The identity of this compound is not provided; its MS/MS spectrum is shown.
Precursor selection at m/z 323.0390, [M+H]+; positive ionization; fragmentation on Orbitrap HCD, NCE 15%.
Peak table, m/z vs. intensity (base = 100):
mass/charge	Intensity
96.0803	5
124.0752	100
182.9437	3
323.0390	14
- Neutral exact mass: 322.0317
- Parent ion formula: C14H16BrN2O2+
- Assigned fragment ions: 124.0752 C7H10NO+; 96.0803 C6H10N+
- Annotate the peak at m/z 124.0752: C7H10NO+
- For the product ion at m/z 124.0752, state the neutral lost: C7H6BrNO
- Elemental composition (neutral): C14H15BrN2O2
- double_bond_equivalents: 8
- Does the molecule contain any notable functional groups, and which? amide; lactam; benzene ring; aryl bromide
- SMILES: C(=O)(NC1CC(=O)N(C2CC2)C1)c1ccc(Br)cc1
